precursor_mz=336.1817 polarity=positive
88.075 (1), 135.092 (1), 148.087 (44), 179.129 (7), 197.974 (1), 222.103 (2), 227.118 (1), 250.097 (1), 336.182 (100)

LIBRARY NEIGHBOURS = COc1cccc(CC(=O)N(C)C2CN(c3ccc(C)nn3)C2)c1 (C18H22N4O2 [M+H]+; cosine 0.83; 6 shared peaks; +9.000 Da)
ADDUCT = [M+H]+
FORMULA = C19H21N5O
FRAGMENTS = 179.129 C9H15N4+, 148.087 C8H10N3+
SMILES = Cc1ccc(N2CC(N(C)C(=O)Cc3c[nH]c4ccccc34)C2)nn1
INSTRUMENT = Orbitrap ID-X
COLLISION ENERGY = 20% (normalized)
